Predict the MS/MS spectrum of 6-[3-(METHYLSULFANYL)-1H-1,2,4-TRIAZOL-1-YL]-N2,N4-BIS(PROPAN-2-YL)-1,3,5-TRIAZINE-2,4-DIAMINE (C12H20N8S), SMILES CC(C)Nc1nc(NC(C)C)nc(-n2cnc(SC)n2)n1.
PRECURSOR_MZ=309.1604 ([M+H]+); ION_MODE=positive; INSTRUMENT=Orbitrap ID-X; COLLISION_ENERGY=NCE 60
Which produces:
43.0289:19 68.0240:100[C2H2N3+] 70.0396:7[C2H4N3+] 86.0345:9 89.0164:36 110.0458:61 110.0708:9 114.0117:7[C3H4N3S+] 116.0273:15[C3H6N3S+] 128.0563:17 137.0567:90 141.0226:5 152.0675:38 152.0926:10[C6H10N5+] 156.0334:10 158.0491:17 183.0446:48 198.0555:21 208.0399:30[C6H6N7S+] 225.0666:17[C6H9N8S+]
